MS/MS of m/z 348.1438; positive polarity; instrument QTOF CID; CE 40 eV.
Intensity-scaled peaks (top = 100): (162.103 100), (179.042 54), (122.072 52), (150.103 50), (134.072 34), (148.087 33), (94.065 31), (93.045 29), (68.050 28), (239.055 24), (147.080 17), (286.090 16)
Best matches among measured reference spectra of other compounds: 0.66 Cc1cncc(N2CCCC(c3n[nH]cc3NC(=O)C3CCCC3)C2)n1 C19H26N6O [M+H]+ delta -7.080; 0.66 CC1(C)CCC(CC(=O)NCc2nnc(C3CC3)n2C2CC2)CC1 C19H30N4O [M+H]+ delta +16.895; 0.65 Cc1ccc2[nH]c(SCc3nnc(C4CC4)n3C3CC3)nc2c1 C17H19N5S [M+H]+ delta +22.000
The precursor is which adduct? [M+H]+
Possible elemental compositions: C18H21NO6 (-1.0 ppm), C17H16F3N5 (+2.1 ppm), C16H26FNO2S2 (-6.8 ppm); 65 CHNOPSFCl formulas within 10 ppm
Candidate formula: C17H16F3N5
Suggested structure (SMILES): N#Cc1ccc(C(F)(F)F)c(NCc2nnc(C3CC3)n2C2CC2)c1
